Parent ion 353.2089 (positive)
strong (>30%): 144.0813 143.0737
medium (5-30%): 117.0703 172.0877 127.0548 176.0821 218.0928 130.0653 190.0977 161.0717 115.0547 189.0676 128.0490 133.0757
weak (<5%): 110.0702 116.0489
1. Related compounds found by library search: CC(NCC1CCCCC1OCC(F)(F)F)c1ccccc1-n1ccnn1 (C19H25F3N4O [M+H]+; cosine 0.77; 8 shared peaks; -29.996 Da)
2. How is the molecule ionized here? [M+H]+
3. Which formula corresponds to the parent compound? C19H24N6O
4. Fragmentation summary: 144.0813 C10H10N+, 143.0737 C10H9N+, 117.0703 C9H9+
5. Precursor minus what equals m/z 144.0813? C9H15N5O
6. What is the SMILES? CC(NCC1CCCOC1c1cn[nH]c1)c1ccccc1-n1ccnn1
7. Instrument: Bruker timsTOF Pro 2
8. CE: 40 eV
9. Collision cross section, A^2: 180.8
